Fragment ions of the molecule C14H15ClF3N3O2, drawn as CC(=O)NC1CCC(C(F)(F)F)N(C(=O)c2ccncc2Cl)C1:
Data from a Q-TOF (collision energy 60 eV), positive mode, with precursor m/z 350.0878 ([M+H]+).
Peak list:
| m/z | rel. int. | ion |
|---|---|---|
| 76.019 | 10 |  |
| 84.985 | 42 |  |
| 111.996 | 100 |  |
| 114.011 | 2 |  |
| 115.036 | 3 |  |
| 139.990 | 47 | C6H3ClNO+ |
| 152.069 | 3 | C6H9F3N+ |
